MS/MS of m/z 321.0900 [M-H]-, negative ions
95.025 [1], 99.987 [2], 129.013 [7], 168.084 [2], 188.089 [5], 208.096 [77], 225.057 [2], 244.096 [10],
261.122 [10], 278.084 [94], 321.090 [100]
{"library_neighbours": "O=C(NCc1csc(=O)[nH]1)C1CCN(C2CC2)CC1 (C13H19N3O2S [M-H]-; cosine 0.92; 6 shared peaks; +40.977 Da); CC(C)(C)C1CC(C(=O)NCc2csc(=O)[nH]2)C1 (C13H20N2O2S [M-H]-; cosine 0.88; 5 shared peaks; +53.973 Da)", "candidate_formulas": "C12H16F2N2O6 (-1.1 ppm), C13H17F3N2O2S (+3.1 ppm), C15H18N2O4S (-4.5 ppm); 68 CHNOPSFCl formulas within 10 ppm", "formula": "C13H17F3N2O2S", "precursor_ion": "C13H16F3N2O2S-", "fragments": "208.096 C9H13F3NO-; 188.089 C9H12F2NO-; 129.013 C4H5N2OS-", "smiles": "O=C(CC1CCC(C(F)(F)F)CC1)NCc1csc(=O)[nH]1", "instrument": "Bruker timsTOF Pro 2", "collision_energy": "20 eV"}
